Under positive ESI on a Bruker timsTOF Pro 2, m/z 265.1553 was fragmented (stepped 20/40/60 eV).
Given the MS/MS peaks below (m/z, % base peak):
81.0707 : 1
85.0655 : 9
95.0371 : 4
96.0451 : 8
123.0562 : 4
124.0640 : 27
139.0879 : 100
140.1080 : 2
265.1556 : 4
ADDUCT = [M+H]+
FORMULA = C14H20N2O3
SMILES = COc1cccnc1N(C)C(=O)CC1CCCCO1
